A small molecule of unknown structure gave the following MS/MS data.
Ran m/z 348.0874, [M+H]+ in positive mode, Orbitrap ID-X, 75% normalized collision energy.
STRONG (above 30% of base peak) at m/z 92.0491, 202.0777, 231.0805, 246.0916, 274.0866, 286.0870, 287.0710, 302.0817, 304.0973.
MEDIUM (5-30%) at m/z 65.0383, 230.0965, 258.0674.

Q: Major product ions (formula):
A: 304.0973 C19H14NO3+; 302.0817 C19H12NO3+; 274.0866 C18H12NO2+
Q: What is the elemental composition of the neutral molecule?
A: C20H13NO5
Q: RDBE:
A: 15
Q: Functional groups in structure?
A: lactone; phenol; aniline nitrogen; benzene ring
Q: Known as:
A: 5-Aminofluorescein
Q: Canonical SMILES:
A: Nc1ccc2c(c1)C(=O)OC21c2ccc(O)cc2Oc2cc(O)ccc21
